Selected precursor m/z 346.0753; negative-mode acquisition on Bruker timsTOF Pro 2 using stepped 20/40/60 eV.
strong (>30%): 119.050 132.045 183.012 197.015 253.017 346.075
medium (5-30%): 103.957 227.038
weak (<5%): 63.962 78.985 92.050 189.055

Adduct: [M-H]-
Neutral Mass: 347.0827
Formula: C17H17NO5S
Smiles: O=C(CS(=O)(=O)Cc1cccc2c1OCCO2)Nc1ccccc1
Name: 2-[(2,3-dihydro-1,4-benzodioxin-5-yl)methanesulfonyl]-N-phenylacetamide
